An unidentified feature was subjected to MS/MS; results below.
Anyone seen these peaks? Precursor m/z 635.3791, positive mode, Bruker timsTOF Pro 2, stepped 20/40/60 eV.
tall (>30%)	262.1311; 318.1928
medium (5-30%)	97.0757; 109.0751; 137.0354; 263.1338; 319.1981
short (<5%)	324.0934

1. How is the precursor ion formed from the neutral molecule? [2M+H]+
2. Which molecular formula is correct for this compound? C16H23N5O2
3. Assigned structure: Cc1c(CNC(=O)Nc2ccc(OCC(C)C)nc2)cnn1C
